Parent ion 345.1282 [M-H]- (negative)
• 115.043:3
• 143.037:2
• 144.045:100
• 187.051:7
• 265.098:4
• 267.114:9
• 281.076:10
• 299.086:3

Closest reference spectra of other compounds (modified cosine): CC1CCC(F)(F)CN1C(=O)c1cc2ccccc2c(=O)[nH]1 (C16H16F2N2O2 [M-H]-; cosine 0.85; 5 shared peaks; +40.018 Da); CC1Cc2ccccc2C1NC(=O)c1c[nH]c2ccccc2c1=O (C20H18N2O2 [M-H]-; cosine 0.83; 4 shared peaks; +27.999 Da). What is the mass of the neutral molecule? 346.1351. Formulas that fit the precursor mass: C18H22N2O3S (+1.0 ppm), C16H24FO5P (+2.7 ppm), C10H21ClF2N6O3 (+6.7 ppm), C12H27ClN2O5S (+7.4 ppm); 77 CHNOPSFCl formulas within 10 ppm. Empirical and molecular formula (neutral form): C18H22N2O3S. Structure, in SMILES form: CCS(=O)C1CCCCC1NC(=O)c1cc2ccccc2c(=O)[nH]1. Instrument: Bruker timsTOF Pro 2. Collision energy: 40 eV. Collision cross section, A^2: 184.6.
